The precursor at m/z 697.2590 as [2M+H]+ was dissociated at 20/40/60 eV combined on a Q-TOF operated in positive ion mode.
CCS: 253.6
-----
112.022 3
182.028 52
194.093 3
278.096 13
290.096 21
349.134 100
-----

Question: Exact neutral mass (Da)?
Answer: 348.1256
Question: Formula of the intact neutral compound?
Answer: C16H20N4O3S
Question: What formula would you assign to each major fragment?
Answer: 112.022 C5H6NS+
Question: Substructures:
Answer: amide, piperidine, thiophene
Question: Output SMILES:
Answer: Cc1noc(C2CCN(C(=O)c3ccc(CNC(C)=O)s3)CC2)n1
Question: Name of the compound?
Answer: N-({5-[4-(3-methyl-1,2,4-oxadiazol-5-yl)piperidine-1-carbonyl]thiophen-2-yl}methyl)acetamide
